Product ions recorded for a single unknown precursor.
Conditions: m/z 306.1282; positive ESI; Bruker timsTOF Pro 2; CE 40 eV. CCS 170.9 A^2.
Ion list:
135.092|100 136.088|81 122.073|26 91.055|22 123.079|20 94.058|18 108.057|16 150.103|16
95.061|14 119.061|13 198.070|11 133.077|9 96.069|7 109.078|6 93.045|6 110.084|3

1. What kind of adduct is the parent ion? [M+H]+
2. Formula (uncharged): C15H19N3O2S
3. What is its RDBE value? 8
4. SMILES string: Cn1cc2c(n1)CCCC2NS(=O)(=O)Cc1ccccc1
